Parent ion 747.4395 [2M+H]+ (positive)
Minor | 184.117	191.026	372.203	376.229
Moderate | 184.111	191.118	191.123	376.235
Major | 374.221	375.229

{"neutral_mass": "373.2154", "formula": "C24H27N3O", "rdbe": "13", "groups": "amide; tertiary amine; benzene ring; indole", "smiles": "Cc1[nH]c2ccccc2c1C1=CCN(Cc2cccc(C(=O)N(C)C)c2)CC1", "instrument": "Bruker timsTOF Pro 2", "collision_energy": "20 eV", "ccs": "274.6"}
